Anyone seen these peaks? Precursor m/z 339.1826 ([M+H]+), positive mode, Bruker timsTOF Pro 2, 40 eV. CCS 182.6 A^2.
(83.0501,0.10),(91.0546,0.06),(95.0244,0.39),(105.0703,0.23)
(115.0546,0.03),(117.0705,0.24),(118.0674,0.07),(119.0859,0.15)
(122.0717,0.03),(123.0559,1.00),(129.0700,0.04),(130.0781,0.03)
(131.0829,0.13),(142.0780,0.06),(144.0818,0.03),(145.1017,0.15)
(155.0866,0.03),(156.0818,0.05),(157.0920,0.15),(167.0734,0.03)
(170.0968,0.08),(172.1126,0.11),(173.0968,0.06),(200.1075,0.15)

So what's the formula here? C19H22N4O2. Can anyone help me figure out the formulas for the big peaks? 173.0968 C12H13O+; 145.1017 C11H13+; 123.0559 C6H7N2O+; 119.0859 C9H11+; 117.0705 C9H9+; 105.0703 C8H9+; 91.0546 C7H7+; 83.0501 C5H7O+. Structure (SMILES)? CCn1ccc(-c2nc(C3(c4ccc(C)cc4)CCOCC3)no2)n1. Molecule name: 5-(1-ethyl-1H-pyrazol-3-yl)-3-[4-(4-methylphenyl)oxan-4-yl]-1,2,4-oxadiazole.
